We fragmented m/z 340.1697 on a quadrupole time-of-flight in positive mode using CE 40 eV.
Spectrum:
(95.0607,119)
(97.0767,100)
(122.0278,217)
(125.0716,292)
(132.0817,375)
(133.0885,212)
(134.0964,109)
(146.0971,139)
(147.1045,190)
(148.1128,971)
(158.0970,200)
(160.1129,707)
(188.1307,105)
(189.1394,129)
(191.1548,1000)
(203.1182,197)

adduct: [M+H]+
formula: C16H25N3O3S
smiles: c1(C)ccc(C)c(N2CCN(C(=O)CNS(=O)(=O)CC)CC2)c1
